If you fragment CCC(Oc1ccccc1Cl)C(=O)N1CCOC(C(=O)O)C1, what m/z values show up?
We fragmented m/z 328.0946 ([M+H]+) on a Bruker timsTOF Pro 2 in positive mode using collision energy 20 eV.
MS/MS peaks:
5 to 30%: 158.046	201.100	282.090 | over 30%: 130.051	132.067	169.043	200.093	328.096
